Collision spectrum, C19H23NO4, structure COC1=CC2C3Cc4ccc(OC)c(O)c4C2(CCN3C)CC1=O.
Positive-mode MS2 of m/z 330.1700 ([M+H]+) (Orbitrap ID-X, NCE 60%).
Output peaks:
strong (>30%): 44.0494 [C2H6N+] 58.0650 [C3H8N+] 153.0699 [C12H9+] 181.0650 [C13H9O+] 207.0444 [C14H7O2+]
medium (5-30%): 137.0598 [C8H9O2+] 152.0622 [C12H8+] 165.0701 [C13H9+] 167.0856 [C13H11+] 168.0572 [C12H8O+] 180.0573 [C13H8O+] 195.0807 [C14H11O+] 209.0601 [C14H9O2+] 211.0758 [C14H11O2+] 223.0757 [C15H11O2+] 239.0707 [C15H11O3+]
